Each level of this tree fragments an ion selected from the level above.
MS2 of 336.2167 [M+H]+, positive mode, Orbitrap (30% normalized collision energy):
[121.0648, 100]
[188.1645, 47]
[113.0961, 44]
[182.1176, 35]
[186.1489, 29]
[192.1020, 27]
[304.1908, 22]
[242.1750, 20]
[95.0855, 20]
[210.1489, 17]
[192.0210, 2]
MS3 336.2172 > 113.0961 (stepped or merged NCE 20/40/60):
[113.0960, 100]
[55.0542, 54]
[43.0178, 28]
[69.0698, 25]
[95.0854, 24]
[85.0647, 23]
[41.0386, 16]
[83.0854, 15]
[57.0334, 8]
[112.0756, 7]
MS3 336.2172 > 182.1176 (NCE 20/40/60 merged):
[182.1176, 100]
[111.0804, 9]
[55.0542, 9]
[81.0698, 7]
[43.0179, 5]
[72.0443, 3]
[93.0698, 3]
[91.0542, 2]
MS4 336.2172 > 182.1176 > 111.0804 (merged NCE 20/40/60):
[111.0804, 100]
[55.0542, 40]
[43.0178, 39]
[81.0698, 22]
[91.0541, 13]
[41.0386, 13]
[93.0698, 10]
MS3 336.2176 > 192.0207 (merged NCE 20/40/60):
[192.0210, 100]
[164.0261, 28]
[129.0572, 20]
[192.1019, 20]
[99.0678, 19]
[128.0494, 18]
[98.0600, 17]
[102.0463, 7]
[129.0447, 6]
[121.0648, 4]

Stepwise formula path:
C19H30NO4+ -(C12H17NO3)-> C7H13O+
C19H30NO4+ -(C9H14O2)-> C10H16NO2+ -(C3H5NO)-> C7H11O+
MolecularFormula:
C19H29NO4
Structure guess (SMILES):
COCCN(CC1(C)CCOCC1)C(=O)C(C)Oc1ccccc1
